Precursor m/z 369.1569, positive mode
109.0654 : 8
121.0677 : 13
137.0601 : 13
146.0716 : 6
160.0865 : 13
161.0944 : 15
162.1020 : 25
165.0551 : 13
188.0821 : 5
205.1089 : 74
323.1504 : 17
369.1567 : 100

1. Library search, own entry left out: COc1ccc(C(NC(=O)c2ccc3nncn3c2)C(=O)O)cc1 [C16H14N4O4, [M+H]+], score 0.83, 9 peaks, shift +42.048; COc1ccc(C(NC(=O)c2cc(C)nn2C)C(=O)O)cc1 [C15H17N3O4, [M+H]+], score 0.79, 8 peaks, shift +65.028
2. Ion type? [M+H]+
3. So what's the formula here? C19H20N4O4
4. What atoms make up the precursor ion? C19H21N4O4+
5. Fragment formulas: 323.1504 C18H19N4O2+; 205.1089 C10H13N4O+; 162.1020 C9H12N3+
6. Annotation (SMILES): COc1ccc(C(NC(=O)c2cc(C)nc3c2c(C)nn3C)C(=O)O)cc1
7. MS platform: Bruker timsTOF Pro 2
8. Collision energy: 20/40/60 eV combined
9. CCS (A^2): 195.0
